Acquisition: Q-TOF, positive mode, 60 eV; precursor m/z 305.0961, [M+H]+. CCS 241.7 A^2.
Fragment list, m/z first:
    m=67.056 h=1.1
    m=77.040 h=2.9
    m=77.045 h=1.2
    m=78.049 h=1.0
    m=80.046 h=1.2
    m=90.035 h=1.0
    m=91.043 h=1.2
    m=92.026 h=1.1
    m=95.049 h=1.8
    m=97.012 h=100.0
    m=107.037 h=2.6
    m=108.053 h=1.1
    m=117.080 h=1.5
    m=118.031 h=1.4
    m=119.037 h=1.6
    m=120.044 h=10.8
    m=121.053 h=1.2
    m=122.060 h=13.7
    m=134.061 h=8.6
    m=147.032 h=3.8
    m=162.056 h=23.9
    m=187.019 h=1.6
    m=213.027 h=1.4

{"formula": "C15H16N2O3S", "groups": "amide, methoxy, benzene ring, thiophene", "smiles": "CNC(=O)c1cc(OC)ccc1NC(=O)Cc1cccs1"}
